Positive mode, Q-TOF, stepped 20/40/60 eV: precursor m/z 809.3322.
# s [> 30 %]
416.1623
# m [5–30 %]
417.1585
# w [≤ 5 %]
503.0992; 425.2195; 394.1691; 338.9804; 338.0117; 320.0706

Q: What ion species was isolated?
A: [2M+Na]+
Q: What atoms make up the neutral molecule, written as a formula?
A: C19H27N3O4S
